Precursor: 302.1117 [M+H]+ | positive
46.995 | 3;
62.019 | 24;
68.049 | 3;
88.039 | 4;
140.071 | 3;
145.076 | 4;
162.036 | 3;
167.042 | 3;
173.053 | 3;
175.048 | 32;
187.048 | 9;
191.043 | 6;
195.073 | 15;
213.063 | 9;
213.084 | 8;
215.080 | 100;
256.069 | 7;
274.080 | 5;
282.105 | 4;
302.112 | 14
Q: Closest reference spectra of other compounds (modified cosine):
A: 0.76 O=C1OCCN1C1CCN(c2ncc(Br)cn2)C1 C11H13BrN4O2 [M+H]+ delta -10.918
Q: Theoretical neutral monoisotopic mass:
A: 301.1038
Q: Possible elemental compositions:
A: C15H18ClF2NO (-0.2 ppm), C13H14F3N3O2 (+2.0 ppm), C11H19F3NO3P (-3.5 ppm); 20 CHNOPSFCl formulas within 5 ppm
Q: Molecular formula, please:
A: C13H14F3N3O2
Q: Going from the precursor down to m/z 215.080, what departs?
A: C3H5NO2
Q: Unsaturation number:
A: 7
Q: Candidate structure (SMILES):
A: O=C1OCCN1C1CCN(c2cccc(C(F)(F)F)n2)C1
Q: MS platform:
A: Orbitrap ID-X
Q: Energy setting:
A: NCE 45
